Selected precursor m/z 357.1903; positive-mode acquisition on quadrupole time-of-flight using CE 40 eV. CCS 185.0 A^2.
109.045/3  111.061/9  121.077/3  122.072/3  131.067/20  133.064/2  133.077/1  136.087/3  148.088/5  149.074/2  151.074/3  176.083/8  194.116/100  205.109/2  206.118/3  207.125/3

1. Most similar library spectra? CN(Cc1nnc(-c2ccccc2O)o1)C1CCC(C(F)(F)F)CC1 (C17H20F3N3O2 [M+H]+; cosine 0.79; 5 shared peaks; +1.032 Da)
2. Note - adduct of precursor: [M+H]+
3. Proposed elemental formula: C17H23F3N4O
4. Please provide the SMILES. C1CCCC(C(F)(F)F)C1N(C)Cc1cc(-c2cnn(C)c2C)no1
